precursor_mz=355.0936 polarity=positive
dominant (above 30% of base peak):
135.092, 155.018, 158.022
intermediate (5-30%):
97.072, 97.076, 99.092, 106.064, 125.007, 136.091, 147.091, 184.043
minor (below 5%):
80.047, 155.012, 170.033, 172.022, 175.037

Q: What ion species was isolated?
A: [M+Na]+
Q: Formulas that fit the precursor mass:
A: C8H19Cl2FN8O (+0.3 ppm), C16H17ClN4O2 (+1.1 ppm), C16H19F3O2S (-4.2 ppm), C12H10F2N10 (-4.3 ppm), C9H14ClFN10O (+5.8 ppm); 82 CHNOPSFCl formulas within 10 ppm
Q: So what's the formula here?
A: C16H17ClN4O2
Q: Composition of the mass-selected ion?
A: C16H17ClN4NaO2+
Q: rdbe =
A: 10
Q: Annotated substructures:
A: amide; pyridine; piperazine; aryl chloride
Q: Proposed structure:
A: Cc1ccc(C(=O)N2CCN(c3ccc(Cl)cn3)CC2)c(=O)[nH]1
Q: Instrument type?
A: Bruker timsTOF Pro 2
Q: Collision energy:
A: 40 eV
Q: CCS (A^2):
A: 177.7
